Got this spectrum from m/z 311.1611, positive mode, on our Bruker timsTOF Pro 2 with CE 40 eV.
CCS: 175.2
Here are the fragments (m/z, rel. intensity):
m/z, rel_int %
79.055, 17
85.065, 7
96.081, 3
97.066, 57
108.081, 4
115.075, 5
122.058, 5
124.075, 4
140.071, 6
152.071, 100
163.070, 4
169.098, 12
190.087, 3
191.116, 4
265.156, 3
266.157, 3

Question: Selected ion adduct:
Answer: [M+H]+
Question: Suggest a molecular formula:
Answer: C15H22N2O5
Question: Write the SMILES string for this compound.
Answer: C(=O)(NC(C(=O)O)C1CCCOC1)c1cc(C(C)(C)C)on1
